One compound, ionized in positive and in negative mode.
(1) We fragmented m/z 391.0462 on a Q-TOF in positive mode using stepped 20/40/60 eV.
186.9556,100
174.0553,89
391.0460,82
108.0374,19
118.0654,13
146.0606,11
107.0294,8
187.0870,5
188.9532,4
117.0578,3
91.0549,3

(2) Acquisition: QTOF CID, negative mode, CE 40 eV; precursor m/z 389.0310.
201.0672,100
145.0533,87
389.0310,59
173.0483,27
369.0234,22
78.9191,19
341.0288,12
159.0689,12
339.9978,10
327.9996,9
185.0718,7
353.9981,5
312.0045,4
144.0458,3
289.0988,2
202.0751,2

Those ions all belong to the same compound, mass 390.0389 from 391.0462 as [M+H]+; 390.0383 from 389.0310 as [M-H]-.
What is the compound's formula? C18H16BrFN2O2
Identify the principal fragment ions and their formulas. from the [M+H]+ precursor, 186.9556 C7H5BrF+, 174.0553 C10H8NO2+, 146.0606 C9H8NO+, 118.0654 C8H8N+, 108.0374 C7H5F+
Which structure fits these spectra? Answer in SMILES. CN(Cc1cc(Br)ccc1F)C(=O)c1ccc2c(c1)CCC(=O)N2
Identity: N-[(5-bromo-2-fluorophenyl)methyl]-N-methyl-2-oxo-1,2,3,4-tetrahydroquinoline-6-carboxamide
